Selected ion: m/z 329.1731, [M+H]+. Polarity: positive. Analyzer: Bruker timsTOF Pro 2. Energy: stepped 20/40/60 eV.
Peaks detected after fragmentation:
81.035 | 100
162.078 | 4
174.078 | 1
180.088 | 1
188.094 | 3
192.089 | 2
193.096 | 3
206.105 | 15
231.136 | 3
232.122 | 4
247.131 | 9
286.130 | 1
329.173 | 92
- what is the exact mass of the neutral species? 328.1648
- Formula, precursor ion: C16H21N6O2+
- Fragment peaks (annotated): 247.131 C11H15N6O+; 206.105 C9H12N5O+; 81.035 C5H5O+
- Suggest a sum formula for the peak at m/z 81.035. C5H5O+
- Which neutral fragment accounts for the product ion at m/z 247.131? C5H6O
- Identify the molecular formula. C16H20N6O2
- Rings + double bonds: 10
- Detected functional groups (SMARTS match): alcohol; tertiary amine; aniline nitrogen; piperazine; furan; pyrazole; pyrimidine
- Please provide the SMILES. OCCn1ncc2c(N3CCN(Cc4ccco4)CC3)ncnc21
